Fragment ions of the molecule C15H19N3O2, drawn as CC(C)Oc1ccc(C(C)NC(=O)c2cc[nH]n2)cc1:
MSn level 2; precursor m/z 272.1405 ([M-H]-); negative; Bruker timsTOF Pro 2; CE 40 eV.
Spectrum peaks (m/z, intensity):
**dominant (> 30 %)** 120.045, 134.060 [C8H8NO-], 214.063 [C11H8N3O2-]
**intermediate (5–30 %)** 67.030 [C3H3N2-], 92.027, 93.035 [C6H5O-], 94.017 [C4H2N2O-], 118.029, 143.061
**minor (≤ 5 %)** 135.081 [C9H11O-]
CCS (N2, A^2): 178.5
